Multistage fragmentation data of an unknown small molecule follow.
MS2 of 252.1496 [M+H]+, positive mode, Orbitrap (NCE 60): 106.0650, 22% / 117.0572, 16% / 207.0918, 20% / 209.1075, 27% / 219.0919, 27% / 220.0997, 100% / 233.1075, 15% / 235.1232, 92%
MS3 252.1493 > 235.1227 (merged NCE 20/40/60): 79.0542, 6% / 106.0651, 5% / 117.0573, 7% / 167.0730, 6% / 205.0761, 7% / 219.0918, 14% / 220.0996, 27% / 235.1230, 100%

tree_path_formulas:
C16H18N3+ -(H3N)-> C16H15N2+
Q: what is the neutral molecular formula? C16H17N3
SMILES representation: Cc1cccc2nc(C(C)N)n(-c3ccccc3)c12
Proper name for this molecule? (R)-1-(7-METHYL-1-PHENYL-1H-BENZO[D]IMIDAZOL-2-YL)ETHANAMINE
